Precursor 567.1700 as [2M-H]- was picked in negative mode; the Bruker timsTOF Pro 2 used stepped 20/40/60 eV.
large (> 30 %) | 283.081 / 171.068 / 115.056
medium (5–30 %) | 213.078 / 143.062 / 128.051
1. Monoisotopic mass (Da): 284.0885
2. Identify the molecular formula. C12H11F3N4O
3. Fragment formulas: 283.081 C12H10F3N4O-, 213.078 C11H9N4O-, 171.068 C9H7N4-
4. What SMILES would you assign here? OC(Cn1nnnc1C=Cc1ccccc1)C(F)(F)F
